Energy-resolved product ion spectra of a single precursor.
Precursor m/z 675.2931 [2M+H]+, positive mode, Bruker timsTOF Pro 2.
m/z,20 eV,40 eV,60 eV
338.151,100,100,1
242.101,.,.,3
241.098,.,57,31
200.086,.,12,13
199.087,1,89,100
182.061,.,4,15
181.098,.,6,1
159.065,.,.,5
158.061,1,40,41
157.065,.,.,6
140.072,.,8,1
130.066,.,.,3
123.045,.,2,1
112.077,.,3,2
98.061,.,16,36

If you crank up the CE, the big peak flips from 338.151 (C19H20N3O3+) to 199.087 (C12H11N2O+).
{"fragments": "338.151 C19H20N3O3+; 241.098 C14H13N2O2+; 199.087 C12H11N2O+; 98.061 C5H8NO+", "formula": "C19H19N3O3", "smiles": "O(Cc1noc(CC2CCCC(=O)N2)n1)c1ccc2ccccc2c1"}
